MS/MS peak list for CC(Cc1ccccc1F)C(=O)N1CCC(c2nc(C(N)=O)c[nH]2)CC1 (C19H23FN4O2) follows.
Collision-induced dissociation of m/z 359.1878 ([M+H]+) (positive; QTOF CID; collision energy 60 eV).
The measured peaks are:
+++ [>30%]	109.0451 [C7H6F+] 178.0985
++ [5-30%]	122.0718 [C6H8N3+] 150.0671 161.0717 176.0828
+ [<5%]	83.0295 95.0610 121.0764 [C7H9N2+] 135.0560 150.1031 [C8H12N3+]
